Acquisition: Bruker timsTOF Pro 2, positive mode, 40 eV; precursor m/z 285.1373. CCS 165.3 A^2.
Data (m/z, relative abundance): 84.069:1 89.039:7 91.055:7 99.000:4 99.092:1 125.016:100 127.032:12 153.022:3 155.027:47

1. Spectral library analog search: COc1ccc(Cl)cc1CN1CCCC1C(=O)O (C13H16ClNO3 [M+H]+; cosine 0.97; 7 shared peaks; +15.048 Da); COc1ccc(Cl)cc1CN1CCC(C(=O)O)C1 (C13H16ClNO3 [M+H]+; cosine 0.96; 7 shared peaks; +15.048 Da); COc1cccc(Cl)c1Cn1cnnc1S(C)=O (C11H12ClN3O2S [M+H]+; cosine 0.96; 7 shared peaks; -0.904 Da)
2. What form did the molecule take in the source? [M+H]+
3. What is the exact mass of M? 284.1292
4. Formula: C14H21ClN2O2
5. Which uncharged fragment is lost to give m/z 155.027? C6H14N2O
6. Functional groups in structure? alcohol; methoxy; tertiary amine; benzene ring; piperazine; aryl chloride
7. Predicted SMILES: COc1ccc(Cl)cc1CN1CCN(CCO)CC1
